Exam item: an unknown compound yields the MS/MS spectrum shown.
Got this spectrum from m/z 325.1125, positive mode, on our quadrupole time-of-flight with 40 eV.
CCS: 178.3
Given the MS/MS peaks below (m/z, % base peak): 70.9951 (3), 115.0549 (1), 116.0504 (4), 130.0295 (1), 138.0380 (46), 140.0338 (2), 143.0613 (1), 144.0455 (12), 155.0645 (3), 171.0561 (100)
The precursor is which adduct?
[M+H]+
Best-fit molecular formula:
C17H16N4OS
Tentative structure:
O=C(NCc1csc(C2CC2)n1)c1c[nH]nc1-c1ccccc1
